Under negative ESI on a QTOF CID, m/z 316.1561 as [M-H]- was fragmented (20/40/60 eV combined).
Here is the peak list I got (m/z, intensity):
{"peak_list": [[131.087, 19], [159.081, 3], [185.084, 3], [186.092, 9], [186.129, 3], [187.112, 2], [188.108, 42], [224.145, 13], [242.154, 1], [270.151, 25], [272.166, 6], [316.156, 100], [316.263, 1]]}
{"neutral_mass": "317.1627", "precursor_ion": "C18H22NO4-", "fragments": "272.166 C17H22NO2-; 270.151 C17H20NO2-; 224.145 C16H18N-; 188.108 C12H14NO-; 186.129 C13H16N-; 186.092 C12H12NO-; 131.087 C10H11-", "neutral_losses": "CO2 (carbon dioxide) to 272.166; CH2O2 (formic acid (or H2O + CO)) to 270.151", "formula": "C18H23NO4", "rdbe": "8", "groups": "carboxylic acid; amide; benzene ring", "smiles": "O=C(O)CN(C(=O)c1ccc2c(c1)CCCC2)C1CCOCC1"}
